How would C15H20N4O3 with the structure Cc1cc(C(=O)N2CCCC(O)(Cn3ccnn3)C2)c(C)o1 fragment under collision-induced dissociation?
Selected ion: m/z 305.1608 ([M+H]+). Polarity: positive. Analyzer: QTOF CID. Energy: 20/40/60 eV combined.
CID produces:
**+++ [30-100%]** 123.045 [C7H7O2+]
**++ [5-30%]** 305.161 [C15H21N4O3+]	165.114 [C8H13N4+]	96.082 [C6H10N+]
**+ [0-5%]** 81.034 [C5H5O+]	206.119 [C12H16NO2+]
